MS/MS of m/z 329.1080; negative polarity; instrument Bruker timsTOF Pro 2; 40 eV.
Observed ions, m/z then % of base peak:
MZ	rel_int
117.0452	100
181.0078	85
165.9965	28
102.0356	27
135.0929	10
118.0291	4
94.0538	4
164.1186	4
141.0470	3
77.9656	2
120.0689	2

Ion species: [M-H]-. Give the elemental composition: C16H18N4O2S. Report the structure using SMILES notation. Cc1cc(C2CCCCN2S(=O)(=O)c2cccc(C#N)c2)[nH]n1.
